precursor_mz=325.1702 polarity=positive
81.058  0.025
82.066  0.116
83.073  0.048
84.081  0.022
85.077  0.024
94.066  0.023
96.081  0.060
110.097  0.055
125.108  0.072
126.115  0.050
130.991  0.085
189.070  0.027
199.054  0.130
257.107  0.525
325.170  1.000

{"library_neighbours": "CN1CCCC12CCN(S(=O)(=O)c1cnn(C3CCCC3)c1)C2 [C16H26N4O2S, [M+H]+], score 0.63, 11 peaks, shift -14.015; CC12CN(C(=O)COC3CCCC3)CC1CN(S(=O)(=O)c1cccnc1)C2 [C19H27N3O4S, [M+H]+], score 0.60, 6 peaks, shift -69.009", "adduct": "[M+H]+", "formula": "C15H24N4O2S", "fragments": "257.107 C10H17N4O2S+; 199.054 C8H11N2O2S+; 130.991 C3H3N2O2S+; 125.108 C7H13N2+; 82.066 C5H8N+", "smiles": "CN1CC2CCC(C1)N2S(=O)(=O)c1cnn(C2CCCC2)c1", "name": "8-[(1-cyclopentyl-1H-pyrazol-4-yl)sulfonyl]-3-methyl-3,8-diazabicyclo[3.2.1]octane", "instrument": "Bruker timsTOF Pro 2", "collision_energy": "40 eV"}
